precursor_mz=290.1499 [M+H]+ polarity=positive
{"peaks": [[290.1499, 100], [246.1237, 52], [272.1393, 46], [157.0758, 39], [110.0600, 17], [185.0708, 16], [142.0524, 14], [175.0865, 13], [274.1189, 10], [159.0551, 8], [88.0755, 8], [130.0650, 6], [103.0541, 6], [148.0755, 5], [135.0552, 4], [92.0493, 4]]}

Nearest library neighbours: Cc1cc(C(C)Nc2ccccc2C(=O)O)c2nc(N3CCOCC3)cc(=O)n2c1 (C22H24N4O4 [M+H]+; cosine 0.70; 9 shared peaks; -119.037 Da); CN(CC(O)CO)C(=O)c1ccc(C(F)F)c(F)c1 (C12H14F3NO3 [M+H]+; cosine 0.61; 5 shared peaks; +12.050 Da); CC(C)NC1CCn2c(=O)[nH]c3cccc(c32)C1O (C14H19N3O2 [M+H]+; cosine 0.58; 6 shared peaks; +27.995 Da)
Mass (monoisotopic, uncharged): 289.1426
Possible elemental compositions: C15H19N3O3 (-0.1 ppm), C7H21ClFN7O2 (-1.1 ppm), C10H22F3N3OS (-3.3 ppm); 11 CHNOPSFCl formulas within 5 ppm
Anyone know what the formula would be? C15H19N3O3
Ion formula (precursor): C15H20N3O3+
Structure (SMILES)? Cc1cc(C(C)O)c2nc(N3CCOCC3)cc(=O)n2c1
Instrument: Orbitrap ID-X, MSn scans merged into one pseudo-MS2
Which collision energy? stepped or merged NCE 20/40/60
